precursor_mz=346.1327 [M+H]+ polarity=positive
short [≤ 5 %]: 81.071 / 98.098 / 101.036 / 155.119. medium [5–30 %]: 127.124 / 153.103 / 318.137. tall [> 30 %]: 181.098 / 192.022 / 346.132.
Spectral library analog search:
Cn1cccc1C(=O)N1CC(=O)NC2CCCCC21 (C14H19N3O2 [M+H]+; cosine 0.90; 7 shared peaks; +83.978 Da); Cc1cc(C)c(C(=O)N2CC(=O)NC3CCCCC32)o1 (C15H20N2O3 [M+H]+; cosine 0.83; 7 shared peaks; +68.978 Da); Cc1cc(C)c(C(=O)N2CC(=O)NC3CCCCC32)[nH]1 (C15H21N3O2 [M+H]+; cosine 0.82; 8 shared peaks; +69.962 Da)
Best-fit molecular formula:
C18H20ClN3O2
Give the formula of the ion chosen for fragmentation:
C18H21ClN3O2+
Annotate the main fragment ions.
192.022 C10H7ClNO+; 181.098 C9H13N2O2+; 127.124 C7H15N2+
Rings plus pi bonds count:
10
Present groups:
amide, lactam, benzene ring, indole, piperazine, aryl chloride
Structure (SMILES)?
Cc1[nH]c2ccc(Cl)cc2c1C(=O)N1CC(=O)NC2CCCCC21
Which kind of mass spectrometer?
Bruker timsTOF Pro 2
CE:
20 eV
Collision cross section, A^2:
184.0
